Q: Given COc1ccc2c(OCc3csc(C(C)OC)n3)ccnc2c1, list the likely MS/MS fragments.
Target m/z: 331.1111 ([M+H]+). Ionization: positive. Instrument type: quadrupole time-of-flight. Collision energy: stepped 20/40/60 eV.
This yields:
[
124.022   41 C6H6NS+
156.048   410 C7H10NOS+
230.027   41
240.103   36
245.051   28
251.082   49
299.085   315 C16H15N2O2S+
331.112   999 C17H19N2O3S+
]
Ion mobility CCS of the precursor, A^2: 176.2
